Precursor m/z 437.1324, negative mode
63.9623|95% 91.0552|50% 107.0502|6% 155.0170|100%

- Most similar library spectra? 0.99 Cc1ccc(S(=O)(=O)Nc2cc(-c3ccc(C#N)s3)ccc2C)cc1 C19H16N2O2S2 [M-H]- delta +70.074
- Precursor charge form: [M-H]-
- Anyone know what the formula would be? C24H23FN2O3S
- Assign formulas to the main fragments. 155.0170 C7H7O2S-; 91.0552 C7H7-; 63.9623 O2S-
- Double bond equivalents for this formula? 14
- Which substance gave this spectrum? 2-(4-fluorophenyl)-N-[1-(4-methylbenzenesulfonyl)-1,2,3,4-tetrahydroquinolin-6-yl]acetamide
- Inferred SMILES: Cc1ccc(S(=O)(=O)N2CCCc3cc(NC(=O)Cc4ccc(F)cc4)ccc32)cc1
- Which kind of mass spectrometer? Orbitrap ID-X, MSn scans merged into one pseudo-MS2
- CE: NCE 15/20/40/60 merged
